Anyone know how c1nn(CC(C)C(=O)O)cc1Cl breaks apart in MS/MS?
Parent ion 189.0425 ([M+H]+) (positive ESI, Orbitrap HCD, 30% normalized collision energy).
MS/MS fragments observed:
(69.033 100) C4H5O+, (41.038 19) C3H5+, (171.032 8) C7H8ClN2O+, (143.037 7) C6H8ClN2+, (129.021 3) C5H6ClN2+, (87.044 2) C4H7O2+
